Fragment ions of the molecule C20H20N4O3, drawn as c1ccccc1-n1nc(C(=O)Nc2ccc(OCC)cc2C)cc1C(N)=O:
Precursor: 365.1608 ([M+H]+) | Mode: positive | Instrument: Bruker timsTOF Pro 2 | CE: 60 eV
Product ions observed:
77.039 25 C6H5+
89.039 19 C7H5+
114.034 6 C8H4N+
116.050 100 C8H6N+
142.053 48 C9H6N2+
143.060 30 C9H7N2+
171.056 73 C10H7N2O+
214.062 33 C11H8N3O2+
